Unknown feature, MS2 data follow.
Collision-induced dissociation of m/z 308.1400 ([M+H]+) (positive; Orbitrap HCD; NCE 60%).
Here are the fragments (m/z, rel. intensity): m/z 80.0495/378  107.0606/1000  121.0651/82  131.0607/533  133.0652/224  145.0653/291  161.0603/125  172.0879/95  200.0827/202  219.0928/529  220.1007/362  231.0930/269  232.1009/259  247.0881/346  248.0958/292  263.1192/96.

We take [M+H]+, so the intact neutral weighs 308.1400 - 1.0073 = 307.1327 Da.
19 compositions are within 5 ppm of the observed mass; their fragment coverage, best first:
C18H17N3O2 +2.1 ppm, 100%
C9H19FN7O2P +1.7 ppm, 90%
C8H15F2N9O2 +3.4 ppm, 90%
C15H18FN3O3 -1.6 ppm, 82%
C10H21N5O4S +4.2 ppm, 75%
Formula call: C18H17N3O2 | +2.1 ppm | RDBE 12
Fragments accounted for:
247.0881 C16H11N2O+, loss of C2H7NO
220.1007 C15H12N2+, loss of C3H6NO2
219.0928 C15H11N2+, loss of C3H7NO2
131.0607 C8H7N2+, loss of C10H11NO2
107.0606 C6H7N2+, loss of C12H11NO2
With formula C18H17N3O2, the structure that explains the spectrum is COc1ccc(C2Nc3ccccc3NC3=C2C(=O)NC3)cc1.
